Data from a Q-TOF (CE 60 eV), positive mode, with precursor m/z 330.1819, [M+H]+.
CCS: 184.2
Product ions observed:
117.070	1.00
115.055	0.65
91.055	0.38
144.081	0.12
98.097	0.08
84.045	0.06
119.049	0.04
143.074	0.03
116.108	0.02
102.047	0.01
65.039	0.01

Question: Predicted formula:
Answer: C18H23N3O3
Question: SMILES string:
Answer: Cc1ccc(-c2nc(CNC(=O)N3CC(C)OC(C)C3)co2)cc1
